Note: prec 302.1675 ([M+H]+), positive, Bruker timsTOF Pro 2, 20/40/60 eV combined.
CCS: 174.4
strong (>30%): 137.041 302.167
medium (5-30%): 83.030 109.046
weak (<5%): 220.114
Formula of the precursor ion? C17H21FN3O+. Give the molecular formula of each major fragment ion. 137.041 C8H6FO+; 109.046 C7H6F+. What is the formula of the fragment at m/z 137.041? C8H6FO+. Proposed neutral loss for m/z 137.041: C9H15N3. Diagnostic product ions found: 109.046 = fluorobenzyl. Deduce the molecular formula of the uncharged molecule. C17H20FN3O. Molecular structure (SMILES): Cc1ccc(F)c(C(=O)N2CCC(c3cnn(C)c3)CC2)c1. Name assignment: 1-(2-fluoro-5-methylbenzoyl)-4-(1-methyl-1H-pyrazol-4-yl)piperidine.
